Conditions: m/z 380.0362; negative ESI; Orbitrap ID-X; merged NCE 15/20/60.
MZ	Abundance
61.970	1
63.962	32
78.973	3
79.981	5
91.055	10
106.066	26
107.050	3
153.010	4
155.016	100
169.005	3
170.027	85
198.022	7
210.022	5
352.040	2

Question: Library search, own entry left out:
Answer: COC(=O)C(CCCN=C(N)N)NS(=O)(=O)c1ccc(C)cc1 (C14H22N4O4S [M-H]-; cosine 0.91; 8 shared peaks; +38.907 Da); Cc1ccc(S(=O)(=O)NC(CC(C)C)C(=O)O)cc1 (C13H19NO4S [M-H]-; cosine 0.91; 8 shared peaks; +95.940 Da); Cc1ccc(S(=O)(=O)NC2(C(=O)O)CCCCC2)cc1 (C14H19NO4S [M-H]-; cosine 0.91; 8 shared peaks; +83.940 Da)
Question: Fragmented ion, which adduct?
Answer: [M-H]-
Question: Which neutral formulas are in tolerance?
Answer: C17H16ClNO5S (-0.8 ppm), C10H10ClF6N5O2 (+2.0 ppm), C17H17FNO2PS2 (+3.3 ppm); 84 CHNOPSFCl formulas within 5 ppm
Question: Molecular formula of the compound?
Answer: C17H16ClNO5S
Question: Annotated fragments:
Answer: 153.010 C3H7NO4S-; 91.055 C7H7-; 79.981 H2NO2S-; 78.973 HNO2S-; 63.962 O2S-
Question: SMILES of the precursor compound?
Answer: c1cc(C)ccc1S(=O)(=O)NCC(=O)OCC(=O)c1ccccc1Cl
